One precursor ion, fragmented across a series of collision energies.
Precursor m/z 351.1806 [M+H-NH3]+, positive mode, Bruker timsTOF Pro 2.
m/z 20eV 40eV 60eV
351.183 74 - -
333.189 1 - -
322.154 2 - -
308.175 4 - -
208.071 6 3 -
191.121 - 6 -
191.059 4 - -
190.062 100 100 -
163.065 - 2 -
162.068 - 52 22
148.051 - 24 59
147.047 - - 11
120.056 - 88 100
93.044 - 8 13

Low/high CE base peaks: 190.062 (C9H8N3O2+) / 120.056 (C6H6N3+).
- Assigned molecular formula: C20H25N5O2
- Candidate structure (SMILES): c1c(-c2nc(C(=O)NCC(N)c3ccc(C(C)C)cc3)c(C)o2)cnn1C
